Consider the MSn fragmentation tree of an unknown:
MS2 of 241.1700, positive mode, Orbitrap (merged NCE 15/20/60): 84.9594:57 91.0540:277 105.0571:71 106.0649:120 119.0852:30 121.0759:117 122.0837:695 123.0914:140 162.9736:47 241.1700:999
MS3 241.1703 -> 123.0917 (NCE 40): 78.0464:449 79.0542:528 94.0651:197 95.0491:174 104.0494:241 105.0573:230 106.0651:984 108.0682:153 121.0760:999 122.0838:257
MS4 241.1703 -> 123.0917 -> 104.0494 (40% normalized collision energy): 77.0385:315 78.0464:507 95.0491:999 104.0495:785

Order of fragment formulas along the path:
C16H21N2+ -(C9H10)-> C7H11N2+ -(H5N)-> C7H6N+
adduct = [M+H]+
formula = C16H20N2
smiles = Cc1ccc(NCCCc2ccccc2)c(N)c1
name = JSH-23
